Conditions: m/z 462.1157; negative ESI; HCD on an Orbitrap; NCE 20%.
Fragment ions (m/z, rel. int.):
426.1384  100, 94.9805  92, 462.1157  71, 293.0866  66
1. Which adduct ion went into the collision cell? [M+Cl]-
2. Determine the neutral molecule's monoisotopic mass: 427.1478
3. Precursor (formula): C19H25ClNO10-
4. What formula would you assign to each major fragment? 426.1384 C19H24NO10-, 293.0866 C11H17O9-
5. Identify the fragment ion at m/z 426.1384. C19H24NO10-
6. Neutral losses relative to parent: ClH (hydrogen chloride) to 426.1384
7. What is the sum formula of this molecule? C19H25NO10
8. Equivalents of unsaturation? 8
9. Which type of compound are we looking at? Organic oxygen compounds > Organooxygen compounds > Carbohydrates and carbohydrate conjugates
10. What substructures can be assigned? alcohol; glycoside; benzene ring; indole
11. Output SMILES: OCC1(O)COC(OCC2OC(Oc3c[nH]c4ccccc34)C(O)C(O)C2O)C1O
